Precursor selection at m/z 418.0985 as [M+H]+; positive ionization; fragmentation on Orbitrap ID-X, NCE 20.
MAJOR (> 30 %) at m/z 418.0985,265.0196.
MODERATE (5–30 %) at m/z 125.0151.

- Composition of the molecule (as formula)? C20H20ClN3O3S
- Functional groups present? amide, methoxy, thioether, benzene ring, imidazole, aryl chloride
- Best-matching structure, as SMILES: COc1ccc(NC(=O)CSc2nccn2Cc2ccc(Cl)cc2)c(OC)c1
